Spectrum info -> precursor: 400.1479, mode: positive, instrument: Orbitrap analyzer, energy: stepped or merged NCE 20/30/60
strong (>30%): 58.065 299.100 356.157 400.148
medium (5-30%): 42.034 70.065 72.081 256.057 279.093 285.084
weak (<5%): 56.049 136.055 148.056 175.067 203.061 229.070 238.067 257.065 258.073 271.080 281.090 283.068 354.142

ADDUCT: [M+H]+
NEUTRAL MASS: 399.1394
FORMULA: C21H19F2N3O3
RDBE: 13
CLASS: Organoheterocyclic compounds > Quinolines and derivatives > Phenylquinolines
SMILES: CN1CCN(c2cc3c(cc2F)c(=O)c(C(=O)O)cn3-c2ccc(F)cc2)CC1
NAME: Difloxacin
